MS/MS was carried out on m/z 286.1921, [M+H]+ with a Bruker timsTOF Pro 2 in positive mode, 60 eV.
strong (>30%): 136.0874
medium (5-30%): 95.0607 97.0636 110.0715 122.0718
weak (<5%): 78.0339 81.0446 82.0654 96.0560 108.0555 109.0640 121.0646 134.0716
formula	C17H23N3O
groups	benzene ring
smiles	CC(C)(C)c1ccc(OCc2nnc3n2CCCC3)cc1
